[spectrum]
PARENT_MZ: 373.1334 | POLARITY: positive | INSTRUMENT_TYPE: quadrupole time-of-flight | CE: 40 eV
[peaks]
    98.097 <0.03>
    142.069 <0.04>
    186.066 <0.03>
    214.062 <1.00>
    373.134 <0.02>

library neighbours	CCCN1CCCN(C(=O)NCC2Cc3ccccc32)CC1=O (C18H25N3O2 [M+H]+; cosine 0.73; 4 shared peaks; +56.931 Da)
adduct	[M+H]+
formula	C18H20N4O3S
name	9-oxo-N-[6-(pyridin-3-yloxy)pyridin-3-yl]-9lambda4-thia-3-azabicyclo[4.2.1]nonane-3-carboxamide
smiles	O=C(Nc1ccc(Oc2cccnc2)nc1)N1CCC2CCC(C1)S2=O
